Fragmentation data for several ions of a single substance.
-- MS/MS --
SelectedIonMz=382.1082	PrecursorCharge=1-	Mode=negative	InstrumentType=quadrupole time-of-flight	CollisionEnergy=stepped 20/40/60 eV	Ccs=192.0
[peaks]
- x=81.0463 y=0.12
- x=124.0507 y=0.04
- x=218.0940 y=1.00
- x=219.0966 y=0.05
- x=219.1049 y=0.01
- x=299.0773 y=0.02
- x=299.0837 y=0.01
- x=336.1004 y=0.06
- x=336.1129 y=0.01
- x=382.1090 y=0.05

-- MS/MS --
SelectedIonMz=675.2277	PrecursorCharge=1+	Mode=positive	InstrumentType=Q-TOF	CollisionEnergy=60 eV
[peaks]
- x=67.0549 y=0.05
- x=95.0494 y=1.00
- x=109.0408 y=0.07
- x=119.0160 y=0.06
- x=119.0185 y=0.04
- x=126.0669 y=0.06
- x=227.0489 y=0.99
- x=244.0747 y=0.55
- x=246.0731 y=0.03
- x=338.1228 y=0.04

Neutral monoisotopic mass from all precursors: 337.1100 from 382.1082 as [M+HCOO]-, 337.1102 from 675.2277 as [2M+H]+.
Formula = C15H19N3O4S
Fragments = from the [M+HCOO]- precursor, 336.1004 C15H18N3O4S-; 218.0940 C11H12N3O2-; 124.0507 C5H6N3O-; 81.0463 C4H5N2-
Smiles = Cc1c(C(=O)NCCc2ccco2)cnn1C1CCS(=O)(=O)C1
